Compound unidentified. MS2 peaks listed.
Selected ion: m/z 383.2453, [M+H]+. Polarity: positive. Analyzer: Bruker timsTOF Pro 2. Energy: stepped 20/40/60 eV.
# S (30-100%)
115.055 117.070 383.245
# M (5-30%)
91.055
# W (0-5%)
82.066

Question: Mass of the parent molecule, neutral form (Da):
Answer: 382.2369
Question: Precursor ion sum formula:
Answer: C22H31N4O2+
Question: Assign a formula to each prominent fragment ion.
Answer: 117.070 C9H9+, 115.055 C9H7+, 91.055 C7H7+
Question: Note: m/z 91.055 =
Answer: C7H7+
Question: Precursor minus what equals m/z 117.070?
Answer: C13H22N4O2
Question: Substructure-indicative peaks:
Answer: 91.055 = benzyl/tropylium
Question: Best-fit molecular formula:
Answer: C22H30N4O2
Question: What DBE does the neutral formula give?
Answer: 10
Question: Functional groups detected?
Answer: amide, tertiary amine, urea, benzene ring, piperidine
Question: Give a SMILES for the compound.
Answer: CC(=O)N1CCC2C(C1)NC(=O)N2C1CCN(CC=Cc2ccccc2)CC1
